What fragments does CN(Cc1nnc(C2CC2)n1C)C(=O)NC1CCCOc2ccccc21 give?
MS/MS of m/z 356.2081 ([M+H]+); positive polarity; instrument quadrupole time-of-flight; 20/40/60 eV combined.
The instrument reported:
mzs: [91.0543,107.0494,124.0874,136.0876,147.0810,167.1300,210.1357,356.2085]
intensities: [0.154,0.064,0.907,0.243,0.200,1.000,0.175,0.063]
assignment: ["C7H7+","C7H7O+","C6H10N3+","C7H10N3+","C10H11O+","C8H15N4+","C9H16N5O+","C19H26N5O2+"]
Collision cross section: 189.9
